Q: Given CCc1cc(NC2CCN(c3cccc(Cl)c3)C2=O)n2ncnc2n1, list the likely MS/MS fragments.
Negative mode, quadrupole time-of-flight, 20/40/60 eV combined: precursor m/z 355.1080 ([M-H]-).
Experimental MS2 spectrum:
| m/z | rel. int. | ion |
|---|---|---|
| 146.0591 | 3 |  |
| 146.0719 | 3 |  |
| 147.0673 | 13 | C7H7N4- |
| 161.0830 | 38 | C8H9N4- |
| 162.0805 | 9 |  |
| 188.0945 | 66 | C9H10N5- |
| 216.0885 | 9 | C10H10N5O- |
| 355.1076 | 100 | C17H16ClN6O- |
Ion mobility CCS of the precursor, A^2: 191.4
